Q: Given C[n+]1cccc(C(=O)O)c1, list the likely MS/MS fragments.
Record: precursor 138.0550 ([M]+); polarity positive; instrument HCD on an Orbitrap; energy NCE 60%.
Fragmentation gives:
high at m/z 53.038	65.038	94.065 [C6H8N+]	96.044 [C5H6NO+]	110.060 [C6H8NO+].
mid at m/z 79.041 [C5H5N+]	92.049 [C6H6N+]	93.057 [C6H7N+].
